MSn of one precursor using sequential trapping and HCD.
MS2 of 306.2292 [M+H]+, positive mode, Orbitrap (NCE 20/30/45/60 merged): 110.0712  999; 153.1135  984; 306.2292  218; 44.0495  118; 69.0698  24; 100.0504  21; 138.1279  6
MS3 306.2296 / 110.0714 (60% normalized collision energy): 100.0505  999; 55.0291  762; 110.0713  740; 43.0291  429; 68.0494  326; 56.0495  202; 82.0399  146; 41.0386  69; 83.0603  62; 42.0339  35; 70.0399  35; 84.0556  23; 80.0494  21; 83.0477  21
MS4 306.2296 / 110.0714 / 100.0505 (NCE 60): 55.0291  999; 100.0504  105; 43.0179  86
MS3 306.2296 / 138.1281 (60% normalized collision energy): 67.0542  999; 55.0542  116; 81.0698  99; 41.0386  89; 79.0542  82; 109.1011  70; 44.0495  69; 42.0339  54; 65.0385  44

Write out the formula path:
C16H28N5O+, minus C11H20N2O gives C5H8N3+
C16H28N5O+, minus C7H12N4O gives C9H16N+
- Molecular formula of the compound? C16H27N5O
- Which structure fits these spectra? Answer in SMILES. CN(Cc1nnc2n1CCC2)C(=O)NC1CCCCCCC1
